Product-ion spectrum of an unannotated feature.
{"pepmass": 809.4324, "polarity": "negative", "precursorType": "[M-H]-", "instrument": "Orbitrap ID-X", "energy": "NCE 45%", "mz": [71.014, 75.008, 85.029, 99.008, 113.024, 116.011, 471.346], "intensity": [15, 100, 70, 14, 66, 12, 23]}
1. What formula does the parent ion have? C42H65O15-
2. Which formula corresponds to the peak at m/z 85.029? C4H5O2-
3. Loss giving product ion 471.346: C12H18O11
4. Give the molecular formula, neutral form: C42H66O15
5. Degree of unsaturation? 10
6. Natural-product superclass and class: Terpenoids; Triterpenoids
7. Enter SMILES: CC1(C)CCC2(C(=O)OC3OC(CO)C(O)C(O)C3O)CCC3(C)C(=CCC4C5(C)CC(O)C(OC6OC(C(=O)O)C(O)C(O)C6O)C(C)(C)C5CCC43C)C2C1
